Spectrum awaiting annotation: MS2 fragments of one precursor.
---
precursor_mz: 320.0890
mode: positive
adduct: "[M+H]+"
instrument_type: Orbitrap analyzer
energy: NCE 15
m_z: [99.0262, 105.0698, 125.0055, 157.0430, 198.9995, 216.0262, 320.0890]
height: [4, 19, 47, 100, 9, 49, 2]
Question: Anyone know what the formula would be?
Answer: C15H17N3OS2
Question: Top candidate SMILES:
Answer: N(NC(=O)c1csc(C)c1)C(=S)NC(C)c1ccccc1
